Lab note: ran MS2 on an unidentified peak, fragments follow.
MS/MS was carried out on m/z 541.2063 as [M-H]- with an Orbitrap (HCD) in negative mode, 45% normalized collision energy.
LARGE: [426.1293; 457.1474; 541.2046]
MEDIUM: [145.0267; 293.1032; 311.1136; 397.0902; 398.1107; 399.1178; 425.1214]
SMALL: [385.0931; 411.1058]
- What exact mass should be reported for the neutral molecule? 542.2141
- Which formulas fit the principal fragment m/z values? 293.1032 C16H13N4O2-, 145.0267 C7H4F3-
- Which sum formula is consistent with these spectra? C28H29F3N4O4
- Ring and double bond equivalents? 15
- Enter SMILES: Cc1ncc(NC(=O)c2cccc(C(F)(F)F)c2)cc1-c1cnc(OC2CCOCC2)c(N2CCOCC2)c1
